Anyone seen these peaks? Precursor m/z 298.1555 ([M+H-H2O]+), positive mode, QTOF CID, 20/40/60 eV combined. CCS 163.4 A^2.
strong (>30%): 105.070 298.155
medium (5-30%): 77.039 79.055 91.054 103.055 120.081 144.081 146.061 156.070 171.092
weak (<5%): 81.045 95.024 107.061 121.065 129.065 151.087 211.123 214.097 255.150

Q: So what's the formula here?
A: C17H21N3O3
Q: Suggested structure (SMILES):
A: O=C(NCc1cccc(CO)c1)C1CCCOC1c1cn[nH]c1
